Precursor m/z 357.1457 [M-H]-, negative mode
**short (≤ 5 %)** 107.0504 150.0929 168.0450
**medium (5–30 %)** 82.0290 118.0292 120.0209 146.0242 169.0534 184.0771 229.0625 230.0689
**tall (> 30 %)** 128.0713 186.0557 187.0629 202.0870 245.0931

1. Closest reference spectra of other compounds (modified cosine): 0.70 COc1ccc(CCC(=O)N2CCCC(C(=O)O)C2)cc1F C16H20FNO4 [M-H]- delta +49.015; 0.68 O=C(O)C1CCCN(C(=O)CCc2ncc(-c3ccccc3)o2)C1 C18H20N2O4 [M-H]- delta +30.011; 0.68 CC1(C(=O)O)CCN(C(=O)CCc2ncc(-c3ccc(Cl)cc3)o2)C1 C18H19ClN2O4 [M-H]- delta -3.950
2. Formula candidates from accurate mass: C19H22N2O5 (+0.3 ppm), C17H27FN2OS2 (-5.3 ppm), C19H31ClS2 (-7.2 ppm); 76 CHNOPSFCl formulas within 10 ppm
3. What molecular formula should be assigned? C19H22N2O5
4. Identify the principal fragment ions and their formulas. 245.0931 C13H13N2O3-, 186.0557 C11H8NO2-, 128.0713 C6H10NO2-
5. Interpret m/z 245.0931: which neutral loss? C6H8O2
6. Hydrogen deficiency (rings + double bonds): 10
7. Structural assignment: COc1ccc(-c2cnc(CCC(=O)N3CCC(C)(C(=O)O)C3)o2)cc1
8. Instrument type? Bruker timsTOF Pro 2
9. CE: 40 eV
10. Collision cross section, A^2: 194.4
